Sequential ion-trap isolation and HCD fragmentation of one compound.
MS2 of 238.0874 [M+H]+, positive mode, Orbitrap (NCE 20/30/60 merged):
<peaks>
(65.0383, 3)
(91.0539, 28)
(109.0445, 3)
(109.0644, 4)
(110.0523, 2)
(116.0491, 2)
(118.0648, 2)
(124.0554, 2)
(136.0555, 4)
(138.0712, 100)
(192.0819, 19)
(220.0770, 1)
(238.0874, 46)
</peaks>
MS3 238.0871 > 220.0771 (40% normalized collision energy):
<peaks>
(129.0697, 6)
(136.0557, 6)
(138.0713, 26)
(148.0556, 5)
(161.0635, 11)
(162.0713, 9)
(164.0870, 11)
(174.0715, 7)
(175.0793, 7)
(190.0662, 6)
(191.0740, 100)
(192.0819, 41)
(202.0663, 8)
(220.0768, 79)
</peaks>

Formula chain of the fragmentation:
C12H13FNO3+ -(H2O)-> C12H11FNO2+
1. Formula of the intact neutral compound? C12H12FNO3
2. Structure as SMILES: Cc1ccc(N2CC(C(=O)O)CC2=O)c(F)c1
